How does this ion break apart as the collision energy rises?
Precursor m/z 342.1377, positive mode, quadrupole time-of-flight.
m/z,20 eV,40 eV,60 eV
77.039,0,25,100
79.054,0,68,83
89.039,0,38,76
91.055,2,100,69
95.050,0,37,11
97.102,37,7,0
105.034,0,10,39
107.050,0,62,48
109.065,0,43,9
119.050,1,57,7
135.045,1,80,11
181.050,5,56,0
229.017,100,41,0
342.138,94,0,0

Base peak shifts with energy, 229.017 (C9H9O5S+) first, then 77.039 (C6H5+) at the top of the ramp.
{"adduct": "[M+H]+", "formula": "C16H23NO5S", "smiles": "c1cc(CC(=O)O)cc(S(=O)(=O)N2CCCC2C(C)C)c1OC"}
